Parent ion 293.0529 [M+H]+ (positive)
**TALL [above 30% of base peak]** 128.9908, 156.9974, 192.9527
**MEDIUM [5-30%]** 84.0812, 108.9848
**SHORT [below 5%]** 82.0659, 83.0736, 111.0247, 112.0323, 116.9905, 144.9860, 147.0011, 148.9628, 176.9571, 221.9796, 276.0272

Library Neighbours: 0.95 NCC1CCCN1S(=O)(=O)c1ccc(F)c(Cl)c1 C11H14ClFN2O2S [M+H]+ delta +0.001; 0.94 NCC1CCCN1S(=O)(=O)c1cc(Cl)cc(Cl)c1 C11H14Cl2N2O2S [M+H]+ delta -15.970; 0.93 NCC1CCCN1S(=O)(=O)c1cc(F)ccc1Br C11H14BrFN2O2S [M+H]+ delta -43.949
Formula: C11H14ClFN2O2S
Rdbe: 5
Groups: primary amine; sulfonamide; benzene ring; pyrrolidine; aryl fluoride; aryl chloride
Smiles: NCC1CCCN1S(=O)(=O)c1cc(F)ccc1Cl
Name: 1-[1-(2-chloro-5-fluorobenzenesulfonyl)pyrrolidin-2-yl]methanamine
Instrument: Bruker timsTOF Pro 2
Collision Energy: 40 eV
Ccs: 160.9
